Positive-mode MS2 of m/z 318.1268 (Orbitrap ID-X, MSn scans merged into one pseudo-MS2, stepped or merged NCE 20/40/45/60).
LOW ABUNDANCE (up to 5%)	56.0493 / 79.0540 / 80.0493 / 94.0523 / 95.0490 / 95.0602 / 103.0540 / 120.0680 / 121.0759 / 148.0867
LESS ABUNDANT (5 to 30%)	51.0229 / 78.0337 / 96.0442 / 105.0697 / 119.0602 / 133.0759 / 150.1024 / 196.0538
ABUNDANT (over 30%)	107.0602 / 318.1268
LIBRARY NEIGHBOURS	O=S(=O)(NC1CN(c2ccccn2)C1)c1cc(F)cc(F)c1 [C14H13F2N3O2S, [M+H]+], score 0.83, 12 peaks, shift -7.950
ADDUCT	[M+H]+
CANDIDATE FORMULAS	C16H19N3O2S (-0.9 ppm), C18H20ClNO2 (+4.0 ppm), C17H20NO3P (+4.6 ppm); 24 CHNOPSFCl formulas within 5 ppm
FORMULA	C16H19N3O2S
FRAGMENTS	150.1024 C8H12N3+; 119.0602 C7H7N2+; 107.0602 C6H7N2+; 105.0697 C8H9+; 78.0337 C5H4N+
GROUPS	sulfonamide; benzene ring; pyridine
SMILES	O=S(=O)(CCc1ccccc1)NC1CN(c2ccccn2)C1
